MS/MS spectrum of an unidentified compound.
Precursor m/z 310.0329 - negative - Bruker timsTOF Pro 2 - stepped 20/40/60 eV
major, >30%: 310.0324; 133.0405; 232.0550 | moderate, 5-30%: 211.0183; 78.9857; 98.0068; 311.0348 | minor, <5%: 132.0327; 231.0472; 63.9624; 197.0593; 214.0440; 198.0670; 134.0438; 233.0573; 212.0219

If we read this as [M-H]-, the neutral should be 310.0329 + 1.0073 = 311.0402 Da.
There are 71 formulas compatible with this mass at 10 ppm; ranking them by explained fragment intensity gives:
C12H13N3O3S2 +1.1 ppm, 94%
C7H8F3N7O2S -3.4 ppm, 71%
C9H14FN3O4S2 -2.6 ppm, 67%
Final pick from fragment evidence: C12H13N3O3S2, at +1.1 ppm, RDBE 8.
Top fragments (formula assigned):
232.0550 C11H10N3OS-, loss of CH2O2S
231.0472 C11H9N3OS-, loss of CH3O2S
211.0183 C8H7N2O3S-, loss of C4H5NS
133.0405 C7H5N2O-, loss of C5H7NO2S2
132.0327 C7H4N2O-, loss of C5H8NO2S2
98.0068 C4H4NS-, loss of C8H8N2O3S
78.9857 CH3O2S-, loss of C11H9N3OS
Portions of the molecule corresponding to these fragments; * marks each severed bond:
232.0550 *Nc1ccccc1NC(=O)c1cnc(C)s1
231.0472 *Nc1ccccc1NC(=O)c1cnc(C)s1
211.0183 *C(=O)Nc1ccccc1NS(C)(=O)=O
133.0405 *Nc1ccccc1NC(*)=O
All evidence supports C12H13N3O3S2 with the connectivity Cc1ncc(C(=O)Nc2ccccc2NS(C)(=O)=O)s1.
